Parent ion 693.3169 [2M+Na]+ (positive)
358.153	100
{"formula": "C20H21N3O2", "rdbe": "12", "instrument": "Bruker timsTOF Pro 2", "collision_energy": "60 eV", "ccs": "269.4"}
